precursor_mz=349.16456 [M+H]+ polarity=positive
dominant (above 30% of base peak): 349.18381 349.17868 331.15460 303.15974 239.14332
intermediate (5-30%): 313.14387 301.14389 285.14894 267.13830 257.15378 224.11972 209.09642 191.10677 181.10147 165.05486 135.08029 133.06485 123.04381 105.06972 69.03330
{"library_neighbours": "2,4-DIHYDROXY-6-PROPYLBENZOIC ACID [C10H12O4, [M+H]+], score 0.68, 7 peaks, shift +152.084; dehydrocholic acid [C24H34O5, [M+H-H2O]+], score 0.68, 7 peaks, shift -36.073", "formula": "C19H24O6", "fragments": "331.15460 C19H23O5+; 303.15974 C18H23O4+; 285.14894 C18H21O3+; 239.14332 C17H19O+; 123.04381 C7H7O2+", "instrument": "Orbitrap ID-X, MSn scans merged into one pseudo-MS2", "collision_energy": "merged NCE 20/30/40/60"}
